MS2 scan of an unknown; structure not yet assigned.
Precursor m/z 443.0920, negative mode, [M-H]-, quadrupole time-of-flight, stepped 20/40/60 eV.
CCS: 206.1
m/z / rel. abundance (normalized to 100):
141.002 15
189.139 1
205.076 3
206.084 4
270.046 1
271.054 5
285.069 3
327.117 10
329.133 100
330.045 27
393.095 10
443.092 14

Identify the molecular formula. C19H22F2N2O4S2
Proposed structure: O=S(=O)(Nc1cccc2c1CN(CCCC)C2)c1ccccc1S(=O)(=O)C(F)F
